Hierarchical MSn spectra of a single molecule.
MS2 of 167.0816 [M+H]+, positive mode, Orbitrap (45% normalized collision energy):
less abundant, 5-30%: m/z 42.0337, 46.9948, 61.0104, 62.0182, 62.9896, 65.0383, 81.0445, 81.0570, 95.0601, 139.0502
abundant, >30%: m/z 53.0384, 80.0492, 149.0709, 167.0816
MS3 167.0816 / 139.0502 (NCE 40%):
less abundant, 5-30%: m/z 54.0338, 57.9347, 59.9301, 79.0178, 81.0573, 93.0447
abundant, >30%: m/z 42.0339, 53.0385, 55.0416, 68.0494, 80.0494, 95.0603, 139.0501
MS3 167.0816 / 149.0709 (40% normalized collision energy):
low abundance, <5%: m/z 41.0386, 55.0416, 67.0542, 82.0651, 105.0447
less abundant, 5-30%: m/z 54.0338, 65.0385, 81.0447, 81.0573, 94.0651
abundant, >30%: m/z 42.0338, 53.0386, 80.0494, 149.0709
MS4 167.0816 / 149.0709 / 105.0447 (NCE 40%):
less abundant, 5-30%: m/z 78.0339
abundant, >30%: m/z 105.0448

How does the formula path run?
C8H11N2O2+, minus C2H4 gives C6H7N2O2+
C8H11N2O2+, minus H2O gives C8H9N2O+, minus C2H4O gives C6H5N2+
Composition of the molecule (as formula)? C8H10N2O2
What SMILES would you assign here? C1CC1c1cc(C(=O)O)nn1C
